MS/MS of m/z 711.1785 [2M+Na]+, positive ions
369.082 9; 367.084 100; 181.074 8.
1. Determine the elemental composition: C16H16N4O3S
2. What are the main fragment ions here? 367.084 C16H16N4NaO3S+, 181.074 C10H10N2Na+
3. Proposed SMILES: Cc1ccccc1-n1ccnc1S(=O)(=O)Cc1noc(C2CC2)n1
4. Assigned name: 5-cyclopropyl-3-({[1-(2-methylphenyl)-1H-imidazol-2-yl]sulfonyl}methyl)-1,2,4-oxadiazole
5. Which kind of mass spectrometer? Bruker timsTOF Pro 2
6. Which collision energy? stepped 20/40/60 eV
7. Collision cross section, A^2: 254.1
